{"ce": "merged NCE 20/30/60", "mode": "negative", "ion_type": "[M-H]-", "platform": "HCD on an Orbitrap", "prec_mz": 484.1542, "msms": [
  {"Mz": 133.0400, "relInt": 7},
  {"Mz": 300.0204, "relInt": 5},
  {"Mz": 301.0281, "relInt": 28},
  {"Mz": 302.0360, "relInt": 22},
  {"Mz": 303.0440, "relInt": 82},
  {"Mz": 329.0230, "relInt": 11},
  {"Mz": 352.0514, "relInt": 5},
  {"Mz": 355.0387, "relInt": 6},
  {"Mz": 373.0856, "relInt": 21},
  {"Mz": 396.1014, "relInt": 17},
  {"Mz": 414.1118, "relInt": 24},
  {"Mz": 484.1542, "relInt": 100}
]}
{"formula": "C24H25ClFN5O3", "groups": "amide; tertiary amine; aniline nitrogen; benzene ring; pyrimidine; aryl fluoride; aryl chloride", "smiles": "CN(C)CC=CC(=O)Nc1cc2c(Nc3ccc(F)c(Cl)c3)ncnc2cc1OC1CCOC1", "name": "Afatinib"}
